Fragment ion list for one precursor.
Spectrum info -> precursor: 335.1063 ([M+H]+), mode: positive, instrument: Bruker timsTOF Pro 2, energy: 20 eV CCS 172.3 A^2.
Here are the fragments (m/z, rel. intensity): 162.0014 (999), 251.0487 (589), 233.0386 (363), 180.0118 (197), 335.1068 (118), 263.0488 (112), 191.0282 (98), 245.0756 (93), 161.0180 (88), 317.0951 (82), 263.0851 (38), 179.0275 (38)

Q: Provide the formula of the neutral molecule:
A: C16H18N2O4S
Q: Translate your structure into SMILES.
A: O=C(O)CCN(C(=O)c1cccc2scnc12)C1CCOCC1
